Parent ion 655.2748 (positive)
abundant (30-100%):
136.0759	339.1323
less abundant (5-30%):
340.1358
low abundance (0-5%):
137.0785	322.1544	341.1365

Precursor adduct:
[2M+Na]+
Formula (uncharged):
C17H20N2O4
Calculated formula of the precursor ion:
C34H40N4NaO8+
Give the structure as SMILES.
O=C(OCCCn1ccccc1=O)c1noc2c1CCCCC2
Instrument:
Bruker timsTOF Pro 2
Energy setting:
40 eV
CCS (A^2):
249.3
